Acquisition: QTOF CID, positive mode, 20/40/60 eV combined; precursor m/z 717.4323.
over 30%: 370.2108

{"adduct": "[2M+Na]+", "neutral_mass": "347.2209", "formula": "C19H29N3O3", "fragments": "370.2108 C19H29N3NaO3+"}
